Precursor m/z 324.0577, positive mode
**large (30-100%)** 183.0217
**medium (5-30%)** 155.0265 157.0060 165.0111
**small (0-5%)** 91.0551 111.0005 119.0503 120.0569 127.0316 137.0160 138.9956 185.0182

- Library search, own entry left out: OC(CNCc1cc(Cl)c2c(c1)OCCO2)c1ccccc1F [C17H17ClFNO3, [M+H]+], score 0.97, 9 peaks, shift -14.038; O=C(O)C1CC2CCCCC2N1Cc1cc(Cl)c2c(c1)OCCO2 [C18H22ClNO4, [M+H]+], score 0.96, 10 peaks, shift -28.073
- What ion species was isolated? [M+H]+
- Predicted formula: C14H14ClN3O2S
- Looking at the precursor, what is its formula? C14H15ClN3O2S+
- Fingerprint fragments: 91.0551 = benzyl/tropylium
- What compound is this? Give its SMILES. O1CCOc2c(Cl)cc(CSc3nc(C)cc(N)n3)cc21
- Which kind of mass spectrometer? Bruker timsTOF Pro 2
- Collision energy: 40 eV
- CCS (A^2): 171.8
